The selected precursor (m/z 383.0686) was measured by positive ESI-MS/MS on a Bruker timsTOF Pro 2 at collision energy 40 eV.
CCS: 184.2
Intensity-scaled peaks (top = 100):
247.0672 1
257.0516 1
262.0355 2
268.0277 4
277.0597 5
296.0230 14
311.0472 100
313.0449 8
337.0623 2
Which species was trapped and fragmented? [M+H]+. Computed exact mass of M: 382.0599. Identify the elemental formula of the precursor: C17H14F3N2O3S+. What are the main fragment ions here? 311.0472 C14H10F3N2OS+, 296.0230 C13H7F3N2OS+, 277.0597 C14H11F2N2S+. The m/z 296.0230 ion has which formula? C13H7F3N2OS+. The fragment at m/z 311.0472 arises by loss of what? C3H4O2. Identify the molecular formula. C17H13F3N2O3S. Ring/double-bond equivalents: 11. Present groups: carboxylic acid; methoxy; nitrile; thioether; benzene ring; pyridine; trifluoromethyl. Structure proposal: COc1ccc(-c2cc(C(F)(F)F)c(C#N)c(SCCC(=O)O)n2)cc1.
